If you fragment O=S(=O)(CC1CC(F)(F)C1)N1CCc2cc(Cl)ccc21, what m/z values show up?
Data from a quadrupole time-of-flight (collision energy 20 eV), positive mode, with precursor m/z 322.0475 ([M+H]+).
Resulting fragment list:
large (> 30 %):
322.0481 [C13H15ClF2NO2S+] / 152.0271 / 215.9891 [C8H7ClNO2S+] / 168.0220
medium (5–30 %):
302.0418 [C13H14ClFNO2S+] / 199.9937 [C8H7ClNOS+] / 237.0728
small (≤ 5 %):
198.9855 / 238.0782 / 218.0737
